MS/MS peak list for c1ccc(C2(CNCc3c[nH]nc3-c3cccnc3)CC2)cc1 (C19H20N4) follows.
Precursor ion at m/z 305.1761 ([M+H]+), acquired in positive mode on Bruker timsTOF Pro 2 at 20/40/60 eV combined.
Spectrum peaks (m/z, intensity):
Tall (> 30 %) at m/z 103.055 [C8H7+],117.058 [C8H7N+],131.075 [C9H9N+],160.087 [C9H10N3+],305.176 [C19H21N4+].
Medium (5–30 %) at m/z 91.054 [C7H7+],130.066 [C9H8N+],158.071 [C9H8N3+].
Collision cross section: 169.6
